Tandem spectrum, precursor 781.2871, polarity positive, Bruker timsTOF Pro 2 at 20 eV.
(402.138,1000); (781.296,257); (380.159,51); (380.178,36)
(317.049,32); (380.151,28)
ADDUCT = [2M+Na]+
NEUTRAL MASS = 379.1478
FORMULA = C17H22FN5O2S
SMILES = O=S(=O)(NC1CCc2nnc(-c3ccc(F)cc3)n2C1)N1CCCCC1
NAME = N-[3-(4-fluorophenyl)-5H,6H,7H,8H-[1,2,4]triazolo[4,3-a]pyridin-6-yl]piperidine-1-sulfonamide
